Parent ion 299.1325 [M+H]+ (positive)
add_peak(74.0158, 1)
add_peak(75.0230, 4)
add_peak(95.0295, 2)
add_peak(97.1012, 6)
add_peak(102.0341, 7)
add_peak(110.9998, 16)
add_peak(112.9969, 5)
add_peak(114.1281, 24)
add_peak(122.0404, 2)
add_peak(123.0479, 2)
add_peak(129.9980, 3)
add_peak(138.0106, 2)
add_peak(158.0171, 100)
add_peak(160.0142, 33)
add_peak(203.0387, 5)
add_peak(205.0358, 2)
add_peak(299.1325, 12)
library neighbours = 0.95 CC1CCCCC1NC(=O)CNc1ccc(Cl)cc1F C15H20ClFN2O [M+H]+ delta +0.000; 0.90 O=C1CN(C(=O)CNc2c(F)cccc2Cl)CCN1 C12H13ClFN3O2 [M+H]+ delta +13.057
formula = C15H20ClFN2O
fragments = 203.0387 C8H9ClFN2O+, 158.0171 C7H6ClFN+, 114.1281 C7H16N+, 110.9998 C6H4Cl+, 102.0341 C7H4N+, 97.1012 C7H13+, 75.0230 C6H3+
groups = amide; aniline nitrogen; benzene ring; aryl fluoride; aryl chloride
smiles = CC1CCC(NC(=O)CNc2ccc(Cl)cc2F)CC1
instrument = Bruker timsTOF Pro 2
collision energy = 20/40/60 eV combined
ccs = 175.4
